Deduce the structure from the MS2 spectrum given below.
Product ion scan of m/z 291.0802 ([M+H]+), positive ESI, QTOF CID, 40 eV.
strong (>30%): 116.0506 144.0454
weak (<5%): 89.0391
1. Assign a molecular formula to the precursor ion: C14H15N2O3S+
2. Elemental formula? C14H14N2O3S
3. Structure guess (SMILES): O=C(NC1(C(=O)O)CCSC1)c1ccc2cc[nH]c2c1
